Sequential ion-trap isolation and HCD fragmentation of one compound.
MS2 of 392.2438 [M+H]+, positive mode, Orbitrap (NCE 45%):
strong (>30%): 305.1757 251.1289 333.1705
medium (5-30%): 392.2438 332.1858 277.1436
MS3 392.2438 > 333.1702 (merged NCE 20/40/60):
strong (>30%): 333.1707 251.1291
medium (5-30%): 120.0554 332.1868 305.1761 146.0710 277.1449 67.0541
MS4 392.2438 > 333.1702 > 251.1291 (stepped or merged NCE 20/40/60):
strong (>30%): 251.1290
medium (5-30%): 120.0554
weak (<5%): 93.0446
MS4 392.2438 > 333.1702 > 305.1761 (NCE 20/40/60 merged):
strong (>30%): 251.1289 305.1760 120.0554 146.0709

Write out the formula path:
C23H30N5O+ -(C3H9N)-> C20H21N4O+ -(C5H6O)-> C15H15N4+
C23H30N5O+ -(C3H9N)-> C20H21N4O+ -(CO)-> C19H21N4+
Question: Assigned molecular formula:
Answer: C23H29N5O
Question: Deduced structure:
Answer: Cc1ccc(-c2cc3c(N4CCC(C(=O)NC(C)C)CC4)nccn3n2)c(C)c1
Question: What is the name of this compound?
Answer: 1-[2-(2,4-DIMETHYLPHENYL)PYRAZOLO[1,5-A]PYRAZIN-4-YL]-N-(PROPAN-2-YL)PIPERIDINE-4-CARBOXAMIDE
